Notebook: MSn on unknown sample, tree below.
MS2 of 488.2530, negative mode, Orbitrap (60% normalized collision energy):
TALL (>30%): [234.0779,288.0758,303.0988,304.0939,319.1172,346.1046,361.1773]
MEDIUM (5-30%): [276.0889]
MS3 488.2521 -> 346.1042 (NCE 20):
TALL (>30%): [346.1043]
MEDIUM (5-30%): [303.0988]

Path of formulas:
C25H30N9O2- -(C8H18N2)-> C17H12N7O2-
{"adduct": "[M-H]-", "formula": "C25H31N9O2", "smiles": "CC(C(=O)Nc1cccc2c(-c3ccnc(Nc4cn(C)nc4OC)n3)c[nH]c12)N1CCN(C)CC1", "name": "golidocitinib"}
